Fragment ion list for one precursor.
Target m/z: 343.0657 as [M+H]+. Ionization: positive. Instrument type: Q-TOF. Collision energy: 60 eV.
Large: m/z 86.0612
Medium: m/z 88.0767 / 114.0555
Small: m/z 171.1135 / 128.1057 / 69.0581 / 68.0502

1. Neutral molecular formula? C14H19BrN2O3
2. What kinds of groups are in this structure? urea; benzene ring; aryl bromide
3. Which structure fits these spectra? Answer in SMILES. CC(CNC(=O)N1CCCCO1)Oc1ccccc1Br
